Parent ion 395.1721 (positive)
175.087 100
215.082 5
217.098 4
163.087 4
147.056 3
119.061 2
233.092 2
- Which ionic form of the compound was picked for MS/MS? [M+H]+
- Anyone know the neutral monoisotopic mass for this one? 394.1641
- Elemental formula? C21H22N4O4
- Top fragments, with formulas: 217.098 C12H13N2O2+, 215.082 C12H11N2O2+, 175.087 C10H11N2O+
- Canonical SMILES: O=C(CCn1c(=O)n(CC)c2ccccc21)Nc1ccc2c(c1)NC(=O)C(C)O2
- Which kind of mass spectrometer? Bruker timsTOF Pro 2
- Which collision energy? 40 eV
- Collision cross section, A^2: 202.9
